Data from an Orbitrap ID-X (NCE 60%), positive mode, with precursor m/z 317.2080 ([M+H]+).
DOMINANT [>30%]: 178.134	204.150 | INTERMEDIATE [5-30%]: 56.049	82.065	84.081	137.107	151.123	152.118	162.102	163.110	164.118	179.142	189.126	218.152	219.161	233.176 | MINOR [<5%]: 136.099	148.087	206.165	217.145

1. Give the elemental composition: C16H24N6O
2. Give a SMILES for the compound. C1CN(c2cc(C(C)(C)C)ncn2)CCN1Cc1nc(C)no1
